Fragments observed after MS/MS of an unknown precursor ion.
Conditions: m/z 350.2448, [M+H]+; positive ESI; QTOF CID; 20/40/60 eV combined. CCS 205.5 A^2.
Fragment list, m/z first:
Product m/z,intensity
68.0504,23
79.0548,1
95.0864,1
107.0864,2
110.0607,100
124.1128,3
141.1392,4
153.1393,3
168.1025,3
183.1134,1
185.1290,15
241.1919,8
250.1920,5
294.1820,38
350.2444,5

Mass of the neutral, [M+H]+ basis: 350.2448 - 1.0073 = 349.2375 Da
17 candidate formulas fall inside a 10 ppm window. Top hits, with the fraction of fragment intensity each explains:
C12H31N9OS +0.8 ppm, 98%
C19H31N3O3 +2.8 ppm, 100%
C13H32N7O2P +5.8 ppm, 100%
C12H28FN9O2 +7.2 ppm, 100%
Rather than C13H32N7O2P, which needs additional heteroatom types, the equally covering C19H31N3O3 is selected (+2.8 ppm, RDBE 6).
Reading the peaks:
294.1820 C15H24N3O3+, loss of butene (C4H8)
241.1919 C13H25N2O2+, loss of C6H7NO
185.1290 C9H17N2O2+, loss of C10H15NO
110.0607 C6H8NO+, loss of C13H24N2O2
68.0504 C4H6N+, loss of C15H26N2O3
Our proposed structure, Cc1noc(C)c1CNC1CCC2(CC1)CN(C(=O)OC(C)(C)C)C2, matches the formula C19H31N3O3.
